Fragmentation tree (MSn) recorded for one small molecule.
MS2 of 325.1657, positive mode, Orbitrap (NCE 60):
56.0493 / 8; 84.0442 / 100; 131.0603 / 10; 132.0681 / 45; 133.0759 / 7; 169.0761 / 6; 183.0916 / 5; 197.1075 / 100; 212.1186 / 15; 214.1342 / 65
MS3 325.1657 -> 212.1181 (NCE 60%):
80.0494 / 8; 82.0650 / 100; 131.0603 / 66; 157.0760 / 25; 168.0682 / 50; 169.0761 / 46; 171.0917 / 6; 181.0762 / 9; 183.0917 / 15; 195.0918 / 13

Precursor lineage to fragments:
C18H21N4O2+ -(C5H7NO2)-> C13H14N3+
adduct	[M+H]+
formula	C18H20N4O2
smiles	O=C1CCC(C(=O)N2CCC(c3ccc4cccnc4n3)CC2)N1
